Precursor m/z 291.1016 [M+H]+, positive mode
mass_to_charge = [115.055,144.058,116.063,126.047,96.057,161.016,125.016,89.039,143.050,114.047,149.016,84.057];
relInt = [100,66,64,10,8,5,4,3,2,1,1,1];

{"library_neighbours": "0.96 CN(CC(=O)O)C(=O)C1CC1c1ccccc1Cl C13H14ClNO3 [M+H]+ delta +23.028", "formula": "C14H15ClN4O", "fragments": "161.016 C10H6Cl+, 126.047 C10H6+, 125.016 C7H6Cl+, 116.063 C9H8+, 115.055 C9H7+, 96.057 C4H6N3+, 89.039 C7H5+", "smiles": "Cc1nc(CNC(=O)C2CC2c2ccc(Cl)cc2)n[nH]1", "instrument": "Bruker timsTOF Pro 2", "collision_energy": "60 eV"}
